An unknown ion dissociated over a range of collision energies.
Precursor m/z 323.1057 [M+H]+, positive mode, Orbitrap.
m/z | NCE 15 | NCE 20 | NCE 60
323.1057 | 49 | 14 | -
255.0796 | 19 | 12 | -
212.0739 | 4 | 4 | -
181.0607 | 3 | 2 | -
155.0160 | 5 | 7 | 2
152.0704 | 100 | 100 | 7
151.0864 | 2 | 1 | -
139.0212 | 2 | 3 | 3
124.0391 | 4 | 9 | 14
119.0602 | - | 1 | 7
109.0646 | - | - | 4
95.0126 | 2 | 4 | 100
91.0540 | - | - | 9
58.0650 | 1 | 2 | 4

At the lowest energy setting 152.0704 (C8H10NO2+) is the base peak; at the highest, 95.0126 (C5H3O2+) is.
{"formula": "C15H18N2O4S", "smiles": "Cc1ccc(S(=O)(=O)NCCCNC(=O)c2ccco2)cc1"}
